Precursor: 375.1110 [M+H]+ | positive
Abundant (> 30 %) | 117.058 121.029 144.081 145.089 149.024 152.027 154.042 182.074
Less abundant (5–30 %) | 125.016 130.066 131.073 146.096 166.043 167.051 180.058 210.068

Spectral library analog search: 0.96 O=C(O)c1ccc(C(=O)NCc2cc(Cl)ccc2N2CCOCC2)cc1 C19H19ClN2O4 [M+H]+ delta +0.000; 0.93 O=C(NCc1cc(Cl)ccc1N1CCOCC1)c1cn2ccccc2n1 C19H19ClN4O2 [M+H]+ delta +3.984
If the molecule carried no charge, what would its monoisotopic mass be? 374.1033
Possible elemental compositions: C19H19ClN2O4 (+1.0 ppm), C23H13F3N2 (+1.7 ppm), C9H17ClF2N8O4 (+2.1 ppm), C10H15F5N8S (-6.2 ppm); 143 CHNOPSFCl formulas within 10 ppm
Give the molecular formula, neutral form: C19H19ClN2O4
Which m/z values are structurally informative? 125.016 = chlorobenzyl
What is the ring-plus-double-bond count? 11
Give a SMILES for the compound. O=C(O)c1cccc(C(=O)NCc2cc(Cl)ccc2N2CCOCC2)c1
Instrument: Bruker timsTOF Pro 2
Energy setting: 60 eV
Collision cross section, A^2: 189.8
